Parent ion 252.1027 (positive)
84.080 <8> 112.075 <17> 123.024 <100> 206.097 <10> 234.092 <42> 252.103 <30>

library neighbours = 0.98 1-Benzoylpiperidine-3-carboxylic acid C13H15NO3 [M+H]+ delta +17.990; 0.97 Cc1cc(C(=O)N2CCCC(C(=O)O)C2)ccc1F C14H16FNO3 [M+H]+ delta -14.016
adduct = [M+H]+
formula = C13H14FNO3
diagnostic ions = 84.080 = tetrahydropyridinium (piperidine type)
smiles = O=C(O)C1CCCN(C(=O)c2ccc(F)cc2)C1
name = 1-(4-fluorobenzoyl)piperidine-3-carboxylic Acid
instrument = Orbitrap ID-X
collision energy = 20% (normalized)
